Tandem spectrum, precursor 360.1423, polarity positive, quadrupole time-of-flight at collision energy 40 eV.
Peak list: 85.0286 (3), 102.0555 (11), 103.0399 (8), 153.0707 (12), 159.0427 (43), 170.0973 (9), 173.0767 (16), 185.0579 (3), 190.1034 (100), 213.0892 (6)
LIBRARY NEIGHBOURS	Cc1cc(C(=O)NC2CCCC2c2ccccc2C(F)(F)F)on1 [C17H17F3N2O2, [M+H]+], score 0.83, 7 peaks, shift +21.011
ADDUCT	[M+H]+
NEUTRAL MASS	359.1344
CANDIDATE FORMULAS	C17H20F3NO4 (+1.6 ppm), C18H16F3N5 (-2.1 ppm), C15H17N7O4 (+2.3 ppm), C16H22FNO7 (-8.4 ppm); 71 CHNOPSFCl formulas within 10 ppm
FORMULA	C17H20F3NO4
FRAGMENTS	213.0892 C12H12F3+; 173.0767 C12H10F+; 159.0427 C8H6F3+; 103.0399 C4H7O3+; 102.0555 C4H8NO2+
SMILES	O(C)C(C)(C(=O)O)C(=O)NC1CCCC1c1ccccc1C(F)(F)F
